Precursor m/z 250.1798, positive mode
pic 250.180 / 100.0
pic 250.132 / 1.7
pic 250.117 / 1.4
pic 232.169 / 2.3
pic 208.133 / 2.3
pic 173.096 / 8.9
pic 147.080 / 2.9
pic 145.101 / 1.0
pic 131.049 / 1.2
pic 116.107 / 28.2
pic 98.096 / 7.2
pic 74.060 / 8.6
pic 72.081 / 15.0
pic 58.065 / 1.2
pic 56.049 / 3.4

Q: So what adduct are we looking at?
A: [M+H]+
Q: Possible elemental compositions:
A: C15H23NO2 (-1.4 ppm), C8H23N7S (-4.2 ppm), C8H20FN7O (+4.8 ppm); 4 CHNOPSFCl formulas within 5 ppm
Q: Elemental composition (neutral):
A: C15H23NO2
Q: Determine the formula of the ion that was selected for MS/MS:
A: C15H24NO2+
Q: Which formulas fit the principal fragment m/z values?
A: 173.096 C12H13O+; 116.107 C6H14NO+; 72.081 C4H10N+
Q: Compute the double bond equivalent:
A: 5
Q: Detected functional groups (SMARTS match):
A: alcohol; secondary amine; benzene ring
Q: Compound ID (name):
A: Alprenolol
Q: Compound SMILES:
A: CC(C)NCC(O)COc1ccccc1CC=C
Q: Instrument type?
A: Orbitrap ID-X
Q: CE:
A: NCE 20
